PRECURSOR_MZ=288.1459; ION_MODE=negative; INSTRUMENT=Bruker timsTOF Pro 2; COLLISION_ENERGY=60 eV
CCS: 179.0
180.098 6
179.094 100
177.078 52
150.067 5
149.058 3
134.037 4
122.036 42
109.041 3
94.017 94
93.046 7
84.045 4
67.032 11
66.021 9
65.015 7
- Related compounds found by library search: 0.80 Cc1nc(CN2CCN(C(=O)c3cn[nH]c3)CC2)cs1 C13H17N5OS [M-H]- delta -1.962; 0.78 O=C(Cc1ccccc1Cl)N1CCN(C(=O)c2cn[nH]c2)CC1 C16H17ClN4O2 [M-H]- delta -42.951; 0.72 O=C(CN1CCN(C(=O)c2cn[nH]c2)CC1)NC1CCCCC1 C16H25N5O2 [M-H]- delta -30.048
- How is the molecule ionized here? [M-H]-
- Candidate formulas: C14H19N5O2 (-2.4 ppm), C9H22F3N5S (-5.6 ppm), C12H24N3O3P (-8.1 ppm), C13H24ClN3O2 (-8.7 ppm); 12 CHNOPSFCl formulas within 10 ppm
- Elemental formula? C14H19N5O2
- Major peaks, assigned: 179.094 C8H11N4O-; 177.078 C8H9N4O-; 150.067 C7H8N3O-; 122.036 C5H4N3O-; 93.046 C5H5N2-; 67.032 C3H3N2-; 66.021 C3H2N2-; 65.015 C3HN2-
- Which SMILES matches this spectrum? Cc1noc(C)c1CN1CCN(C(=O)c2cn[nH]c2)CC1
